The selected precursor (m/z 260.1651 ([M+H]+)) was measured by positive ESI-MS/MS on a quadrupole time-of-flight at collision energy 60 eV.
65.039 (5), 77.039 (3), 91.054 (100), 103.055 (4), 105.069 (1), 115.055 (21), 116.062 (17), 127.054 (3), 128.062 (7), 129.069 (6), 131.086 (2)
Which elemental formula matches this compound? C16H21NO2. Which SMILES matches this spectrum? CN(CC1CC1c1ccccc1)C1CC(C(=O)O)C1. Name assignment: (1s,3s)-3-{methyl[(2-phenylcyclopropyl)methyl]amino}cyclobutane-1-carboxylic acid.
